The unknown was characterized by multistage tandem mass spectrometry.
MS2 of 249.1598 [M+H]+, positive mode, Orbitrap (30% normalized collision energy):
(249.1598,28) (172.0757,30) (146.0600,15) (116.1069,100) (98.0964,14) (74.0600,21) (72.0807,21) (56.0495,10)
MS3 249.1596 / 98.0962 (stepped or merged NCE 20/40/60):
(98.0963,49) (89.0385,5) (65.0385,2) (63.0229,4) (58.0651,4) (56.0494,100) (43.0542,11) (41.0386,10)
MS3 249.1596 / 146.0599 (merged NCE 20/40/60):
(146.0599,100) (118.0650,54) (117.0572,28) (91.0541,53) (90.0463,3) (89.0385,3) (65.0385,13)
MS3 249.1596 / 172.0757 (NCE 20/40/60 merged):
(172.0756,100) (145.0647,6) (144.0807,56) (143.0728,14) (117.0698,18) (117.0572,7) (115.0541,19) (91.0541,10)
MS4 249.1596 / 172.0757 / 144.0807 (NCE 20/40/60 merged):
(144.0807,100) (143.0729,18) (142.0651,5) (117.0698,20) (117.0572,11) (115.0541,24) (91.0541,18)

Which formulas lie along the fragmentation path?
C14H21N2O2+, minus C8H9NO2 gives C6H12N+
C14H21N2O2+, minus C5H13NO gives C9H8NO+
C14H21N2O2+, minus C3H11NO gives C11H10NO+, minus CO gives C10H10N+
{"formula": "C14H20N2O2", "class": "Indoles and derivatives / Indoles", "name": "pindolol", "smiles": "c1c[nH]c2cccc(OCC(O)CNC(C)C)c12"}
